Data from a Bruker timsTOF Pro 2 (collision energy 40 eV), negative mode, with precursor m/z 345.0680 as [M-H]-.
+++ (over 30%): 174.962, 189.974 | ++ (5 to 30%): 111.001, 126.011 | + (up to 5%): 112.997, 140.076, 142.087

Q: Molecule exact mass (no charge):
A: 346.0754
Q: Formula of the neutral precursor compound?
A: C14H19ClN2O4S
Q: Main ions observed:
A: 189.974 C6H5ClNO2S-; 174.962 C6H4ClO2S-; 111.001 C6H4Cl-
Q: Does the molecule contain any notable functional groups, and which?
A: amide; alcohol; sulfonamide; benzene ring; piperidine; aryl chloride
Q: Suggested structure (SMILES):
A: O=C(NCCO)C1CCN(S(=O)(=O)c2ccc(Cl)cc2)CC1
Q: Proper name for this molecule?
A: 1-(4-chlorobenzenesulfonyl)-N-(2-hydroxyethyl)piperidine-4-carboxamide
